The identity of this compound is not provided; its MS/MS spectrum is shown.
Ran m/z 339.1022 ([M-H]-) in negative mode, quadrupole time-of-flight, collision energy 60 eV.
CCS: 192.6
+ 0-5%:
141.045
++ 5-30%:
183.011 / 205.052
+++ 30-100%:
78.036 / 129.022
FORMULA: C18H17ClN4O
SMILES: N(Cc1ccncc1)C(=O)c1ccc(-n2nc(C)c(Cl)c2C)cc1
NAME: 4-(4-chloro-3,5-dimethyl-1H-pyrazol-1-yl)-N-[(pyridin-4-yl)methyl]benzamide
